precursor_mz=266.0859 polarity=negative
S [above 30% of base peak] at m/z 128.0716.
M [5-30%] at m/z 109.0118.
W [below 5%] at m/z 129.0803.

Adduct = [M-H]-
Neutral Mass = 267.0929
Formula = C13H17NO3S
Precursor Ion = C13H16NO3S-
Fragments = 128.0716 C6H10NO2-, 109.0118 C6H5S-
Smiles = Cc1ccc(CC(=O)NC(CC2CC2)C(=O)O)s1
Instrument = Bruker timsTOF Pro 2
Collision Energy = 60 eV
Ccs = 168.8
